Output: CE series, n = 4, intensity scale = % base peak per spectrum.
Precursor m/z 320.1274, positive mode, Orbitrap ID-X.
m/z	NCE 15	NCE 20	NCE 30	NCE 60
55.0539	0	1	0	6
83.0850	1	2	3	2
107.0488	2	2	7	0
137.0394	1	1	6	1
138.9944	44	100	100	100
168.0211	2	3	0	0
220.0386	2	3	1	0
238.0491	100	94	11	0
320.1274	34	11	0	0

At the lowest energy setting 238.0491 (C9H9ClN5O+) is the base peak; at the highest, 138.9944 (C7H4ClO+) is.
1. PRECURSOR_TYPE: [M+H]+
2. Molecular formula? C15H18ClN5O
3. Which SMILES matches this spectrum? c1cccc(Cl)c1C(=O)NCc1nnnn1C1CCCCC1
